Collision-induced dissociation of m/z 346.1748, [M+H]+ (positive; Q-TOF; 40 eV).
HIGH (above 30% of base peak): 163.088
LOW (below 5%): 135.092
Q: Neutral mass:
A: 345.1664
Q: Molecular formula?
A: C16H22F3N3O2
Q: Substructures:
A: urea, pyridine, morpholine, trifluoromethyl
Q: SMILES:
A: N1(C(=O)Nc2c(C)cc(C)nc2C)CC(C(F)(F)F)OC(C)(C)C1
